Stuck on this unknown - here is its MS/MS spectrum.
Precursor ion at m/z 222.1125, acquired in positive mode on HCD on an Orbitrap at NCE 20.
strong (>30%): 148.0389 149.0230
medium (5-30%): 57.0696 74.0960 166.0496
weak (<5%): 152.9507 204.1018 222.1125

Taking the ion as [M+H]+, the neutral mass is 222.1125 - 1.0073 = 221.1052 Da.
We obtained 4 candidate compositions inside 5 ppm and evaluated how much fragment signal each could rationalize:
C12H15NO3 +0.1 ppm, 99%
C10H17F2NS +1.1 ppm, 62%
C7H16ClN5O +4.0 ppm, 10%
C6H16N5O2P +4.8 ppm, 46%
Evidence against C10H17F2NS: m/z 148.0389 is matched only by C8H6NO2+ from C12H15NO3.
C12H15NO3 (+0.1 ppm, RDBE 6) gives the best fit to the product ions.
Interpretation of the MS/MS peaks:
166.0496 C8H8NO3+, loss of butene (C4H8)
149.0230 C8H5O3+, loss of C4H11N
148.0389 C8H6NO2+, loss of C4H10O
74.0960 C4H12N+, loss of C8H4O3
57.0696 C4H9+, loss of C8H7NO3; butyl cation
Bond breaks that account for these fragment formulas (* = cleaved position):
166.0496 *NC(=O)c1ccccc1C(=O)O
149.0230 *C(=O)c1ccccc1C(=O)O
148.0389 *NC(=O)c1ccccc1C(*)=O
74.0960 *NC(C)(C)C
The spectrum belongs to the C12H15NO3 compound CC(C)(C)NC(=O)c1ccccc1C(=O)O.
